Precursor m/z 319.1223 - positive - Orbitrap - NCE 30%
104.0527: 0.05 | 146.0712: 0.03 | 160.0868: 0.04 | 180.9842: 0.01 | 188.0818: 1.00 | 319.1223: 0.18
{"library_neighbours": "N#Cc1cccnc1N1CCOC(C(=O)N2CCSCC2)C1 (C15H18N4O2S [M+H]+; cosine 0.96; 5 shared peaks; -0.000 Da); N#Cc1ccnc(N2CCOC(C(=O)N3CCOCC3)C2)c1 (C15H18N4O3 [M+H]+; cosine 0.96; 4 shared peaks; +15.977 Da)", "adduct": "[M+H]+", "neutral_mass": "318.1150", "candidate_formulas": "C15H18N4O2S (-0.1 ppm), C7H20ClFN8OS (-1.0 ppm), C8H21ClFN6O2P (+4.4 ppm); 29 CHNOPSFCl formulas within 5 ppm", "formula": "C15H18N4O2S", "fragments": "188.0818 C10H10N3O+; 160.0868 C9H10N3+; 104.0527 C4H10NS+", "smiles": "N#Cc1cccc(N2CCOC(C(=O)N3CCSCC3)C2)n1"}
